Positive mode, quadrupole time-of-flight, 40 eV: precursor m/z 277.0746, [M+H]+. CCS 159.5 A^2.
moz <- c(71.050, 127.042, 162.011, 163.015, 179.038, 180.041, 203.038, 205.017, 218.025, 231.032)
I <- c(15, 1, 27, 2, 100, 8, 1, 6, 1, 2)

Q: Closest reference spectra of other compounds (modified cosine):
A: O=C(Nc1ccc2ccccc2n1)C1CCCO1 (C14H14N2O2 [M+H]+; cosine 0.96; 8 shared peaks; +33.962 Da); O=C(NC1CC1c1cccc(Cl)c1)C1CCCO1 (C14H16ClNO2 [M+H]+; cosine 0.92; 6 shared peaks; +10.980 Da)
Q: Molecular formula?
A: C14H13ClN2O2
Q: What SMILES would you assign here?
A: O=C(Nc1cc(Cl)c2ccccc2n1)C1CCCO1
